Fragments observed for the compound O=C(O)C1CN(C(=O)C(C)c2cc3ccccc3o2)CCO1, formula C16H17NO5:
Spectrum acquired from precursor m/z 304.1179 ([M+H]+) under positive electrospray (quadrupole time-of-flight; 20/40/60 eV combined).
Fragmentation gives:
[86.0611, 14] <C4H8NO+>
[91.0548, 10] <C7H7+>
[115.0548, 22] <C9H7+>
[117.0704, 24] <C9H9+>
[132.0662, 19] <C5H10NO3+>
[145.0655, 100] <C10H9O+>
[304.1189, 18] <C16H18NO5+>
